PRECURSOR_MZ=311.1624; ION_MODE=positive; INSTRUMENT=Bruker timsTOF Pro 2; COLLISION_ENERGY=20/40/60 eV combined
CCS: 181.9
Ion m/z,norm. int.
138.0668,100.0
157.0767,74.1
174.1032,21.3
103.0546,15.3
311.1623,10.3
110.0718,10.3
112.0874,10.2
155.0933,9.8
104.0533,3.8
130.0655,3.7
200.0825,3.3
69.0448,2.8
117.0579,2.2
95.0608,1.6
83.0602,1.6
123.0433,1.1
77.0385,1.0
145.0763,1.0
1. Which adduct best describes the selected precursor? [M+H]+
2. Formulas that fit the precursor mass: C14H27ClO5 (+1.4 ppm), C16H18N6O (+2.9 ppm), C12H26N2O5S (-3.6 ppm), C10H20F2N6O3 (-4.4 ppm); 32 CHNOPSFCl formulas within 10 ppm
3. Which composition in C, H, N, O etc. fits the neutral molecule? C16H18N6O
4. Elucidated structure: Cc1cc(NC(=O)NCc2ncc(-c3ccccc3)[nH]2)nn1C
